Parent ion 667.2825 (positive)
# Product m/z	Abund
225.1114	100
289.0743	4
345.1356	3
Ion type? [2M+Na]+
So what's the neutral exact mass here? 322.1463
Formula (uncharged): C15H22N4O2S
Candidate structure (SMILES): CN(CCn1cccn1)c1ccc(S(=O)(=O)C(C)(C)C)nc1
MS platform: Bruker timsTOF Pro 2
CE: 60 eV
CCS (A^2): 246.0
